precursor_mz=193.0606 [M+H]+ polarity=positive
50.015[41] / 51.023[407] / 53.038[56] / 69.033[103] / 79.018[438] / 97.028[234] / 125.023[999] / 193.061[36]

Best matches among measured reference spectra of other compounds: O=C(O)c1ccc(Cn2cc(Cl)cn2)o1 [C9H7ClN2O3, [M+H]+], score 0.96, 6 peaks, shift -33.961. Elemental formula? C9H8N2O3. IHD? 7. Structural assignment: O=C(O)c1ccc(Cn2cccn2)o1. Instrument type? Orbitrap ID-X, MSn scans merged into one pseudo-MS2. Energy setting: stepped or merged NCE 15/20/40/60.
